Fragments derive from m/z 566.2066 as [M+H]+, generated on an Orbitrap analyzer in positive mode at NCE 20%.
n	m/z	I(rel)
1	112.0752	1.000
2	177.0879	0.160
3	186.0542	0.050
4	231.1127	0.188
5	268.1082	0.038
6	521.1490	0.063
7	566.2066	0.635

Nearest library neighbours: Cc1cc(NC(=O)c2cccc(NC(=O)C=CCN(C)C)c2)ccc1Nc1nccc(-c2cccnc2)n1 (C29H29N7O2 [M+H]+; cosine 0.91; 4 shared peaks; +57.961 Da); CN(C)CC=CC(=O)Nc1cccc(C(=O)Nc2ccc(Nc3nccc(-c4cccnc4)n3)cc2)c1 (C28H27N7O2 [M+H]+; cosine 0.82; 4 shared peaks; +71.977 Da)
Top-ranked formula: C31H28ClN7O2
Top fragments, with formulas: 521.1490 C29H22ClN6O2+; 231.1127 C13H15N2O2+; 112.0752 C6H10NO+
Neutral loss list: C2H7N (dimethylamine or ethylamine) to 521.1490
Structure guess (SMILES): CN(C)CC=CC(=O)Nc1ccc(C(=O)Nc2cccc(Nc3ncc(Cl)c(-c4c[nH]c5ccccc45)n3)c2)cc1
Which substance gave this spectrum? THZ1
